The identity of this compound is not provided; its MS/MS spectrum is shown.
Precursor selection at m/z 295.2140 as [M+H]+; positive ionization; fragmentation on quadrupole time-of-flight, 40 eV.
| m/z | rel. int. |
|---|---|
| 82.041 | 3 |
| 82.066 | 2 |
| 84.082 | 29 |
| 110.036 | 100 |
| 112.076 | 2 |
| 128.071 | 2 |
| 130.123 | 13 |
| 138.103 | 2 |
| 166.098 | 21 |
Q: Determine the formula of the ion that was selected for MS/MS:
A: C15H27N4O2+
Q: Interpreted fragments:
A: 166.098 C8H12N3O+; 130.123 C7H16NO+; 110.036 C4H4N3O+; 84.082 C5H10N+
Q: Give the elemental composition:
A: C15H26N4O2
Q: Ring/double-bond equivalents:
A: 5
Q: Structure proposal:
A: CCOCC1CCN(C(=O)Nc2cnn(CC(C)C)c2)C1
